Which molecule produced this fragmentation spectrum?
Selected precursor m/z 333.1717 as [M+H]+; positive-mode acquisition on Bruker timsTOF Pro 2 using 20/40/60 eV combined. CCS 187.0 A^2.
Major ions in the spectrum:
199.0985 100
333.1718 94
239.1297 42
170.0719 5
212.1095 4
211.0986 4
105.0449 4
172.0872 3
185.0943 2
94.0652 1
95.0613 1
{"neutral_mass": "332.1637", "precursor_ion": "C20H21N4O+", "formula": "C20H20N4O", "smiles": "Cc1cc(N2CCC(Oc3ccccc3)C2)nc(-c2cccnc2)n1"}
